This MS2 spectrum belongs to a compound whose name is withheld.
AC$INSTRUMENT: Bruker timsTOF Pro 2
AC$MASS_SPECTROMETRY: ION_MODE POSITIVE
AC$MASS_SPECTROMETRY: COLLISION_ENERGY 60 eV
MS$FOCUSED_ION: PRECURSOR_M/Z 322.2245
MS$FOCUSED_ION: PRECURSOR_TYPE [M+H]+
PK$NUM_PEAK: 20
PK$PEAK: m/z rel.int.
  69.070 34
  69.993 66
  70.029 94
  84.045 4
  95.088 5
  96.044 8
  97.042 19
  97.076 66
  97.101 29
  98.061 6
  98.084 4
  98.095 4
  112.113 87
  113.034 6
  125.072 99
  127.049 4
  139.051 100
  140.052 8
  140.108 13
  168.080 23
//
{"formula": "C16H27N5O2", "smiles": "Cc1noc(CN2CCN(C(=O)N3C(C)CCCC3C)CC2)n1"}
